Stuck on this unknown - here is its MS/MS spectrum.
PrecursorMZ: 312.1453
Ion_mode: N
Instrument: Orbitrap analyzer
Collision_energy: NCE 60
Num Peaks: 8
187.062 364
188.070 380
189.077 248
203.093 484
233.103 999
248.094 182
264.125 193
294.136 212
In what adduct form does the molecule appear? [M-H]-
What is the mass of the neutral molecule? 313.1539
Precursor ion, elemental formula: C16H18N5O2-
Fragment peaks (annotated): 294.136 C16H16N5O-
Calculated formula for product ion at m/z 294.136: C16H16N5O-
What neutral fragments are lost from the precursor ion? H2O (water) to 294.136
What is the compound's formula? C16H19N5O2
Calculate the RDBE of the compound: 10
Anyone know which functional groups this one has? amide, furan, pyrazole
SMILES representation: Cc1nn(C)c(C)c1C(=O)NCCn1cc(-c2ccoc2)cn1
